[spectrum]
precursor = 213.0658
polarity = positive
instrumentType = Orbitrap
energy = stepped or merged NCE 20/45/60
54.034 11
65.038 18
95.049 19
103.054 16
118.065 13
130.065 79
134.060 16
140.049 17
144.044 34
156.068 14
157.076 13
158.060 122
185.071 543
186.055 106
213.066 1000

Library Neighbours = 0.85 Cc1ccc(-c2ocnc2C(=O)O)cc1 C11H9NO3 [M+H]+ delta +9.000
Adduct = [M+H]+
Formula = C12H8N2O2
Name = 2-Amino-3H-phenoxazin-3-one
Smiles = Nc1cc2nc3ccccc3oc-2cc1=O
